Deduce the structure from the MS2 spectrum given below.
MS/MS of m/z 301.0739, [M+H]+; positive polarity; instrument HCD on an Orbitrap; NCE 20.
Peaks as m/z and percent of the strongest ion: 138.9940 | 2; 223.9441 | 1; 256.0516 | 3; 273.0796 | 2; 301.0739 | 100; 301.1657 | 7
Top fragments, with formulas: 256.0516 C15H11ClNO+
Product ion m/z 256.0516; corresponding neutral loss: CH3NO
Q: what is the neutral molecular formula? C16H13ClN2O2
From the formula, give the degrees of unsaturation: 11
Suggested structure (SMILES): c1cc(-c2cc(N3CCCC3)c(C#N)c(=O)o2)ccc1Cl
